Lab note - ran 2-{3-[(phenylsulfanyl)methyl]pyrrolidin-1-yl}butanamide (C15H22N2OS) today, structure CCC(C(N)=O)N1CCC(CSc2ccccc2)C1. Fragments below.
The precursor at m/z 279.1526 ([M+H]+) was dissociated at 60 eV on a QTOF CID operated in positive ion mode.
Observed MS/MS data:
major (30-100%): 110.097
moderate (5-30%): 82.066	91.055	94.066	96.082	124.113	129.071	135.027
minor (0-5%): 68.051	80.050	84.082	108.082	109.012	123.027	128.063	130.078
CCS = 164.5
